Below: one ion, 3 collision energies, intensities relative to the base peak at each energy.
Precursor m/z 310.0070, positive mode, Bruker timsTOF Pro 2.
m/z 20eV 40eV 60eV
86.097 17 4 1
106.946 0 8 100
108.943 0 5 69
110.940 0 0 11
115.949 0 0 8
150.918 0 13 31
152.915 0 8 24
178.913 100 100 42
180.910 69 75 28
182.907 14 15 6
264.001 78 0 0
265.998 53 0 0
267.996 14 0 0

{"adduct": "[M+H]+", "fragments": "264.001 C10H12Cl2NOS+, 178.913 C5HCl2OS+, 150.918 C4HCl2S+, 86.097 C5H12N+", "formula": "C11H13Cl2NO3S", "smiles": "CCCC(C)(NC(=O)c1cc(Cl)sc1Cl)C(=O)O"}
